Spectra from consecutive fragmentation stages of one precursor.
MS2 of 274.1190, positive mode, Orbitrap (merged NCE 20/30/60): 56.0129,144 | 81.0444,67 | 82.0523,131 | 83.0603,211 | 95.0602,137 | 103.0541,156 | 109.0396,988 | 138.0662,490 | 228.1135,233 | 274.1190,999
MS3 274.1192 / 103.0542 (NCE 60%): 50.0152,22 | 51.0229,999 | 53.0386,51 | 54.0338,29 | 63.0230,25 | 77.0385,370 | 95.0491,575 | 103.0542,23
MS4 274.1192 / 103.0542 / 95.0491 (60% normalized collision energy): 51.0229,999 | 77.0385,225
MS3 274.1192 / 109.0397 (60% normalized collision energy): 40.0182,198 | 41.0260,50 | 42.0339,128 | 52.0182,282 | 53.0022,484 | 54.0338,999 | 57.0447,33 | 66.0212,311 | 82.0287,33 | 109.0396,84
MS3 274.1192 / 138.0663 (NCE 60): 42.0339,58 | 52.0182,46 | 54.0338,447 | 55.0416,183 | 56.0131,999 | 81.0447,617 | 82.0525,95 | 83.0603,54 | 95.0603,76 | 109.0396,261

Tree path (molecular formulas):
C14H16N3O3+, minus C6H9N3O3 gives C8H7+
C14H16N3O3+, minus C9H11NO2 gives C5H5N2O+
C14H16N3O3+, minus C8H8O2 gives C6H8N3O+
1. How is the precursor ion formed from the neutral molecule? [M+H]+
2. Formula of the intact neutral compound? C14H15N3O3
3. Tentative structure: Cn1nccc1C(=O)NCC(C(=O)O)c1ccccc1
